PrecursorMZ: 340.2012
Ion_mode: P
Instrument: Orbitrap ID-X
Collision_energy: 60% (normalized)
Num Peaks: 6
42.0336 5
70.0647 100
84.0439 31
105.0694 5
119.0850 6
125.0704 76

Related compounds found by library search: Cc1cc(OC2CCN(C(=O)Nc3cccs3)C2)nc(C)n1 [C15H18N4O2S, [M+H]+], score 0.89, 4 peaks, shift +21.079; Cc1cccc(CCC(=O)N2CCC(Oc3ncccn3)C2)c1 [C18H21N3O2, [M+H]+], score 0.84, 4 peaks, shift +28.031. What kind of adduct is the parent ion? [M+H]+. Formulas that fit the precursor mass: C20H25N3O2 (-2.2 ppm), C13H22FN9O (+2.3 ppm), C14H30ClN3O4 (+4.2 ppm), C18H24F3N3 (+5.0 ppm); 15 CHNOPSFCl formulas within 5 ppm. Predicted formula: C20H25N3O2. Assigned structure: Cc1cccc(CCC(=O)N2CCC(Oc3cc(C)nc(C)n3)C2)c1.
